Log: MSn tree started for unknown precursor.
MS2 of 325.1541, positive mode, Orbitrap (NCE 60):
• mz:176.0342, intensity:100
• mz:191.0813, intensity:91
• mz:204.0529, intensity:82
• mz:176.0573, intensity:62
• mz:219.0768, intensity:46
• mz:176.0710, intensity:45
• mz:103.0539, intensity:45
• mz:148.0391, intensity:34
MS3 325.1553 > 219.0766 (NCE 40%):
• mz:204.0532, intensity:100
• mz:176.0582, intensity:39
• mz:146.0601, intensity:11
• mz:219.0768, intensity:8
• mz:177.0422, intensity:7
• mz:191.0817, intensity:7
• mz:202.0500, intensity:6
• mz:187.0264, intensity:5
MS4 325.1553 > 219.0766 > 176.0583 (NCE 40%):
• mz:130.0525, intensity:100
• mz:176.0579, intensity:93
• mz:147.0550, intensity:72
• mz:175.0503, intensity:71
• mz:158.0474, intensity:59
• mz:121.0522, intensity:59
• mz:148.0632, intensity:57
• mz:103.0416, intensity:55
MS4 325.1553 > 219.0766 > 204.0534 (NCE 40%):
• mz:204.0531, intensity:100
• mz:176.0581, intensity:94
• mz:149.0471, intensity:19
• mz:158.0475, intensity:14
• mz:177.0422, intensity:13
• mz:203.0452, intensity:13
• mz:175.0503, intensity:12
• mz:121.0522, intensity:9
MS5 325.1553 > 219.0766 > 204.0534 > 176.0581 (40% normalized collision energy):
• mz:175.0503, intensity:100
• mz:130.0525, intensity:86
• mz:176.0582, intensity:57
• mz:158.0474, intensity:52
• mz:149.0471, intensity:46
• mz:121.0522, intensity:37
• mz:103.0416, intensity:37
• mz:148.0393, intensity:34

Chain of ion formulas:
C19H21N2O3+ -(C8H10)-> C11H11N2O3+ -(C2H3O)-> C9H8N2O2+
C19H21N2O3+ -(C8H10)-> C11H11N2O3+ -(CH3)-> C10H8N2O3+ -(CO)-> C9H8N2O2+
ADDUCT: [M+H]+
FORMULA: C19H20N2O3
SMILES: COc1ccc2c(c1OC)C(C)=NC(Cc1ccccc1)C(=O)N2
